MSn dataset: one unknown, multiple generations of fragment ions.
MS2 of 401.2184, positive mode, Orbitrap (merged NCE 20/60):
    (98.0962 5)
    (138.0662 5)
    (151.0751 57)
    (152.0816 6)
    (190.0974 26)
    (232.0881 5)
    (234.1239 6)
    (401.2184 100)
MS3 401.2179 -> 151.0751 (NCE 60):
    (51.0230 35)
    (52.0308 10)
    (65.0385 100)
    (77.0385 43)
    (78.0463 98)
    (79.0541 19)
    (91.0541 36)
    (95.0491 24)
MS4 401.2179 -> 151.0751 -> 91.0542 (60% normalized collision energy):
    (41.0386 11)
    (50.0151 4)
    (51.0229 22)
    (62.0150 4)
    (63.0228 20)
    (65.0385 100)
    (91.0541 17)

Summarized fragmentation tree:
C21H29N4O4+ -(C12H18N4O2)-> C9H11O2+ -(C2H4O2)-> C7H7+
Adduct	[M+H]+
Formula	C21H28N4O4
Smiles	COc1cc(CNC(=O)CC2CCN(c3ccnc(OC)n3)CC2)cc(OC)c1
Name	N-[(3,5-DIMETHOXYPHENYL)METHYL]-2-[1-(2-METHOXYPYRIMIDIN-4-YL)PIPERIDIN-4-YL]ACETAMIDE
